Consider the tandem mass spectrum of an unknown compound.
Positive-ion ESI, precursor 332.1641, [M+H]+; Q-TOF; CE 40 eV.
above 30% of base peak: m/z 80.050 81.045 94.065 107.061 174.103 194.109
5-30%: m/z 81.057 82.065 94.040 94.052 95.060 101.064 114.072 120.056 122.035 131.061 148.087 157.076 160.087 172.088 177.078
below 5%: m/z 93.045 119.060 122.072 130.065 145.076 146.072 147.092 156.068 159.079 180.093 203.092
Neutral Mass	331.1557
Precursor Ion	C15H19FN7O+
Fragments	194.109 C10H13FN3+; 174.103 C10H12N3+; 107.061 C6H7N2+; 81.045 C4H5N2+; 80.050 C5H6N+
Formula	C15H18FN7O
Rdbe	10
Groups	amide; tertiary amine; aniline nitrogen; pyrrolidine; pyrimidine
Smiles	Nc1nccnc1C(=O)NCC1CC(F)CN1Cc1ncccn1
